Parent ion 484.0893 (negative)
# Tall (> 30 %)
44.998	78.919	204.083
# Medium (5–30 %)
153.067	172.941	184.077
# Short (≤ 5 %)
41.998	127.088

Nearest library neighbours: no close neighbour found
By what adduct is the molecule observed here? [M+HCOO]-
MolecularFormula: C19H23BrFN3O3
Major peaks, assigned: 204.083 C12H11FNO-, 184.077 C12H10NO-, 172.941 C6H3BrF-, 153.067 C7H9N2O2-, 78.919 Br-
Substructures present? amide; lactam; benzene ring; piperidine; aryl fluoride; aryl bromide
2D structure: CC1CCNC(=O)C1NC(=O)C1CCCCN1C(=O)c1ccc(Br)c(F)c1
MS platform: Orbitrap ID-X
Which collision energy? NCE 60%
